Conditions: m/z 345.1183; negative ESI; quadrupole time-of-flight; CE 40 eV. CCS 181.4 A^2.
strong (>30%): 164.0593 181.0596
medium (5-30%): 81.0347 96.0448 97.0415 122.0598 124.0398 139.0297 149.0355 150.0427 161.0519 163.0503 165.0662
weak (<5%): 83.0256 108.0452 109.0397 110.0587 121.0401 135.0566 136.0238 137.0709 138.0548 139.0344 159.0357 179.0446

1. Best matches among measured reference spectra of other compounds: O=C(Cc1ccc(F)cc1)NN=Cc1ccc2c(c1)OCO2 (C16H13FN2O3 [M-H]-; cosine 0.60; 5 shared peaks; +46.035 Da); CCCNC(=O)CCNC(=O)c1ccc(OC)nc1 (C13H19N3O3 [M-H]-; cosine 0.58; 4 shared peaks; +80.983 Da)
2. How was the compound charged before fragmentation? [M-H]-
3. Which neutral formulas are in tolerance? C10H23ClN4O7 (+0.1 ppm), C14H17F3N4O3 (+0.9 ppm), C20H18N4S (+1.0 ppm), C15H24FN2O2PS (-7.0 ppm), C18H28Cl2S (-9.5 ppm); 79 CHNOPSFCl formulas within 10 ppm
4. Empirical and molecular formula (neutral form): C14H17F3N4O3
5. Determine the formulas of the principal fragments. 181.0596 C6H8F3N2O-, 165.0662 C8H9N2O2-, 164.0593 C8H8N2O2-, 149.0355 C7H5N2O2-, 124.0398 C6H6NO2-
6. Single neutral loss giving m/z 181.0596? C8H8N2O2
7. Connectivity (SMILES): Cc1noc(C2CC2)c1NC(=O)N1CC(=O)N(CCC(F)(F)F)C1
